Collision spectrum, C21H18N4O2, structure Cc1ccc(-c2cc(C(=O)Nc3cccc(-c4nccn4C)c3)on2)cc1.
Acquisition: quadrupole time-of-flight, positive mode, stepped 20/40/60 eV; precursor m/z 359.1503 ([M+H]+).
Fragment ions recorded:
strong (>30%): 359.151 [C21H19N4O2+] 200.082 [C11H10N3O+] 184.088 [C11H10N3+] 158.060 [C10H8NO+]
medium (5-30%): 331.155 [C20H19N4O+] 174.103 [C10H12N3+] 130.066 [C9H8N+] 91.055 [C7H7+]
weak (<5%): 186.103 160.074 [C10H10NO+] 157.076 [C10H9N2+] 145.040 132.045 117.057 [C8H7N+] 116.050 [C8H6N+] 103.055
